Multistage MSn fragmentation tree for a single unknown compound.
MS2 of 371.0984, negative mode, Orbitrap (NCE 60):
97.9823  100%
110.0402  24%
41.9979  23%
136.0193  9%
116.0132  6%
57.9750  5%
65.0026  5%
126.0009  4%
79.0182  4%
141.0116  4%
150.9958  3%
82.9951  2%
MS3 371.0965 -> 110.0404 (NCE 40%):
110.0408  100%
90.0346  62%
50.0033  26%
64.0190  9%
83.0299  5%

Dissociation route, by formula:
C18H16FN4O2S- -(C12H11N3O2S)-> C6H5FN-
Q: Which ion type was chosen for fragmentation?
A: [M-H]-
Q: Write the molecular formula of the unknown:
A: C18H17FN4O2S
Q: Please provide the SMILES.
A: O=C(Nc1ccc(F)cc1)N1CCC(c2nnc(-c3ccco3)s2)CC1
